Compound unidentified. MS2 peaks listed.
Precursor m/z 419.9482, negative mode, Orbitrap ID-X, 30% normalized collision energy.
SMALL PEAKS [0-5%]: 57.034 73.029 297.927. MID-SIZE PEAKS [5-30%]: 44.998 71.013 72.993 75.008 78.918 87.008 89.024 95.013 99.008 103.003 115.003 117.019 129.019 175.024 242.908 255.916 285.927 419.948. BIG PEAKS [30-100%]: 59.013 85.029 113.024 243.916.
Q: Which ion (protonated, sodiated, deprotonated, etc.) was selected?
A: [M-H]-
Q: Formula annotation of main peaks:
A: 243.916 C8H4BrClNO-, 113.024 C5H5O3-, 85.029 C4H5O2-
Q: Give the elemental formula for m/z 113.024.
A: C5H5O3-
Q: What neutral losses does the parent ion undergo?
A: C6H8O6 (an anhydro-hexuronic acid) to 243.916
Q: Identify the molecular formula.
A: C14H13BrClNO7
Q: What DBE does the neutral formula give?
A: 8
Q: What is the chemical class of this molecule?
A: Carbohydrates and carbohydrate conjugates
Q: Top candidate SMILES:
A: O=C(O)C1OC(Oc2c[nH]c3ccc(Br)c(Cl)c23)C(O)C(O)C1O
